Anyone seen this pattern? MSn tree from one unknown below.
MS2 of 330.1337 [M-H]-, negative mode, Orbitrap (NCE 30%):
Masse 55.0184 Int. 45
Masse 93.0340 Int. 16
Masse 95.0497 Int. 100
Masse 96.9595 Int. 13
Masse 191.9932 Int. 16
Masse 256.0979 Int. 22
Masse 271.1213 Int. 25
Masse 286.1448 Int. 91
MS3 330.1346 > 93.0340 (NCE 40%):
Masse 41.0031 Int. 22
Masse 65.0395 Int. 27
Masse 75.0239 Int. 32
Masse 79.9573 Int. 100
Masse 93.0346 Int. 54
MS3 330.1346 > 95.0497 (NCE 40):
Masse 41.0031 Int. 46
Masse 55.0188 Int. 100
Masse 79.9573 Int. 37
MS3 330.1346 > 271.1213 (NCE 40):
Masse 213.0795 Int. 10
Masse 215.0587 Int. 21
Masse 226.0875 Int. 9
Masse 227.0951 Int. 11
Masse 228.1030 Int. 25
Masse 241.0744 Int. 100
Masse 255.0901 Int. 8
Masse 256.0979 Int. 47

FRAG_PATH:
C18H20NO5- -(C12H15NO4)-> C6H5O-
C18H20NO5- -(C12H13NO4)-> C6H7O-
C18H20NO5- -(C2H3O2)-> C16H17NO3-
Question: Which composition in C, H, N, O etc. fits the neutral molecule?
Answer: C18H21NO5
Question: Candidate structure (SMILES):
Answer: c1cc(C(C)N2CCc3cc(OC)c(OC)cc3C2)oc1C(=O)O
